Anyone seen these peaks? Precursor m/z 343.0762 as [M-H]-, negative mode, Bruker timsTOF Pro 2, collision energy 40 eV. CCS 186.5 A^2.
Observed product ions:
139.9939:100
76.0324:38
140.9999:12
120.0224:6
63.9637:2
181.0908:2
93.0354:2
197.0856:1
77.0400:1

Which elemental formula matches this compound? C17H16N2O4S. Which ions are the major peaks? 139.9939 C6H4O2S-, 120.0224 C7H4O2-, 76.0324 C6H4-. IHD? 11. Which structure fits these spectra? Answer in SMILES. Cc1ccc(N(CCC#N)S(=O)(=O)c2ccc(C(=O)O)cc2)cc1.
